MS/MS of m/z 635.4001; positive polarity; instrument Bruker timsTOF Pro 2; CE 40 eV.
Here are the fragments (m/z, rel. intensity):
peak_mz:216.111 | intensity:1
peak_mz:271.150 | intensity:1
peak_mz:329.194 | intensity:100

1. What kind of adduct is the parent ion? [2M+Na]+
2. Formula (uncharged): C16H26N4O2
3. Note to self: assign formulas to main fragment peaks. 329.194 C16H26N4NaO2+
4. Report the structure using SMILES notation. CC(C(=O)N1CCCCC1Cn1cccn1)N1CCOCC1
5. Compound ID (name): 2-(morpholin-4-yl)-1-{2-[(1H-pyrazol-1-yl)methyl]piperidin-1-yl}propan-1-one
